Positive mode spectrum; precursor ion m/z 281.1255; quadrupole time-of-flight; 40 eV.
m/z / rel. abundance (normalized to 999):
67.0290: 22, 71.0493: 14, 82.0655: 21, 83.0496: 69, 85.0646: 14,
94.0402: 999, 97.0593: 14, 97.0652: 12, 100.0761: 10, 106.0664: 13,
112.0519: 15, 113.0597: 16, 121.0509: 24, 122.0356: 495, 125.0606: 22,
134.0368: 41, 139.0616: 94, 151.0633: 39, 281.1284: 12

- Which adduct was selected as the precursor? [M+H]+
- Which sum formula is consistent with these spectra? C12H16N4O4
- List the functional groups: carboxylic acid; amide; aniline nitrogen
- Resolved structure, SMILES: Nc1nccnc1C(=O)NC1(CC(=O)O)CCOCC1
- Compound: 2-[4-(3-aminopyrazine-2-amido)oxan-4-yl]acetic acid
